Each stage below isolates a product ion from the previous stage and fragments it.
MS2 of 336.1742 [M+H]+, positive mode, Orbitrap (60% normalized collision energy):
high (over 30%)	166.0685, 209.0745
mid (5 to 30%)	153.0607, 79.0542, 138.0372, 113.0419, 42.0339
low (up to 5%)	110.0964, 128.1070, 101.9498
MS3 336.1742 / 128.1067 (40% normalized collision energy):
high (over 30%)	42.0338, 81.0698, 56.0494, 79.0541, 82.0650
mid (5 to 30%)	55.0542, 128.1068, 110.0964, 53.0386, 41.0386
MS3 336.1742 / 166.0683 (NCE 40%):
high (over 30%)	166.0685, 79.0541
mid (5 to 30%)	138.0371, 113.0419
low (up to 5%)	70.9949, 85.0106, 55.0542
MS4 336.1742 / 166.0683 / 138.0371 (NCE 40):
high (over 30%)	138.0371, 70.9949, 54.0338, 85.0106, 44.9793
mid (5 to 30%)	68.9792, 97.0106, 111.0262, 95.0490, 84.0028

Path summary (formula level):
C17H26N3O2S+, minus C10H12N2OS gives C7H14NO+
C17H26N3O2S+, minus C8H14N2O2 gives C9H12NS+, minus C2H4 gives C7H8NS+
{"formula": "C17H25N3O2S", "smiles": "O=C(NCCc1nc2c(s1)CCCC2)N1CCC2(CCO2)CC1"}
